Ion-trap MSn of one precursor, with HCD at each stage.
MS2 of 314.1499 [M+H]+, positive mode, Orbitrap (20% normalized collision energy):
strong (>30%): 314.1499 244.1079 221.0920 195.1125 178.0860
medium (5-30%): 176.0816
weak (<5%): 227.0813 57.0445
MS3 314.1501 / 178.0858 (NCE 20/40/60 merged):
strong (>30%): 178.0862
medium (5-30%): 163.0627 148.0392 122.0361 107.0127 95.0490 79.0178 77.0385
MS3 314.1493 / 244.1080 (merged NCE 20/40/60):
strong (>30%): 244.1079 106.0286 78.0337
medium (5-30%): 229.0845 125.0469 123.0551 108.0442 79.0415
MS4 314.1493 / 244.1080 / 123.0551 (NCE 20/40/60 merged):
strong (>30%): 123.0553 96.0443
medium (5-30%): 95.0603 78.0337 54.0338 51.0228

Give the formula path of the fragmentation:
C17H20N3O3+, minus C7H8N2O gives C10H12NO2+
- Provide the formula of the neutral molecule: C17H19N3O3
- SMILES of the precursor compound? COc1ccc(C(C)=NNC(=O)Nc2ccccc2)c(OC)c1
